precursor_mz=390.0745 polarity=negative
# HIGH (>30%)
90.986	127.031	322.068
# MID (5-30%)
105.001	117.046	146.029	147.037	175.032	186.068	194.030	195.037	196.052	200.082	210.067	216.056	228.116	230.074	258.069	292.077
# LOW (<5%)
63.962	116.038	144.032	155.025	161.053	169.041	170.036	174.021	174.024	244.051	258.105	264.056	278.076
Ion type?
[M-H]-
Exact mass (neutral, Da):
391.0814
Which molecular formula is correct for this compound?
C15H16F3N3O4S
Top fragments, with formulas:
200.082 C11H10N3O-; 127.031 C8H3N2-; 117.046 C7H5N2-; 105.001 C3H5O2S-; 90.986 C2H3O2S-
SMILES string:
CC1CN(C(=O)c2ccc3[nH]c(=O)n(CC(F)(F)F)c3c2)CCS1(=O)=O
Which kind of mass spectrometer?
Bruker timsTOF Pro 2
Which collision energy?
60 eV
Collision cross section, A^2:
185.0
